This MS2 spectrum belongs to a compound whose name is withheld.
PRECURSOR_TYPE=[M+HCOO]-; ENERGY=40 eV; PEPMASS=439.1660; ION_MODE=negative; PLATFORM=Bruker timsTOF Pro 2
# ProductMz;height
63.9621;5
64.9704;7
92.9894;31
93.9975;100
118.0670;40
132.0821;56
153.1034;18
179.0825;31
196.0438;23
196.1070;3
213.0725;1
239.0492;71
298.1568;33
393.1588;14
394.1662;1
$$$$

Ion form [M+HCOO]-; neutral M computed as 439.1660 - 44.9982 = 394.1678.
formula_candidates=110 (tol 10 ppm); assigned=C18H26N4O4S; error=+0.8 ppm; rdbe=8
So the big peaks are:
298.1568 C17H20N3O2-, loss of C2H7NO4S
239.0492 C10H11N2O3S-, loss of C9H16N2O3
179.0825 C9H11N2O2-, loss of C10H16N2O4S
132.0821 C9H10N-, loss of C10H17N3O6S
118.0670 C8H8N-, loss of C11H19N3O6S
93.9975 CH4NO2S-, loss of C18H23N3O4
92.9894 CH3NO2S-, loss of C18H24N3O4
Matched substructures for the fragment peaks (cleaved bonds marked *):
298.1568 *Cc1ccc(CNC(=O)N2CCCC3C(=O)N(C)CC32)cc1
239.0492 *C(=O)NCc1ccc(CS(=O)(=O)NC)cc1
179.0825 *C(=O)N1CCCC2C(=O)N(C)CC21
118.0670 *Cc1ccc(CN*)cc1
What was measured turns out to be CNS(=O)(=O)Cc1ccc(CNC(=O)N2CCCC3C(=O)N(C)CC32)cc1, i.e. C18H26N4O4S.
Why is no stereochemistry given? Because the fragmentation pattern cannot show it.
